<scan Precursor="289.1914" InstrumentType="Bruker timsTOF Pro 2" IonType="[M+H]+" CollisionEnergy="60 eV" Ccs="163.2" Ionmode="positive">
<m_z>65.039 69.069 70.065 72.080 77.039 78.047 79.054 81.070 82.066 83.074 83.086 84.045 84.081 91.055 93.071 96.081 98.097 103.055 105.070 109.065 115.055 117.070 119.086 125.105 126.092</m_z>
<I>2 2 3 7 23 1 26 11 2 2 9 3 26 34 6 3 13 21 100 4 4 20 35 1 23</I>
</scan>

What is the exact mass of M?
288.1838
Q: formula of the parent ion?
C17H25N2O2+
What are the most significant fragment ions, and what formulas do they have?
119.086 C9H11+; 105.070 C8H9+; 91.055 C7H7+; 84.081 C5H10N+; 79.054 C6H7+
Give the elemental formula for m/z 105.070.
C8H9+
Which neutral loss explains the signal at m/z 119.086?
C8H14N2O2
Are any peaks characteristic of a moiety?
91.055 = benzyl/tropylium; 84.081 = tetrahydropyridinium (piperidine type); 77.039 = phenyl
From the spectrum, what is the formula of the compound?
C17H24N2O2
Compute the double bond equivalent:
7
Which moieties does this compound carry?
amide; lactam; benzene ring
What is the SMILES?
C1CC(=O)NC(C)(C)C1NC(=O)CCc1ccccc1C
What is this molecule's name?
N-(2,2-dimethyl-6-oxopiperidin-3-yl)-3-(2-methylphenyl)propanamide
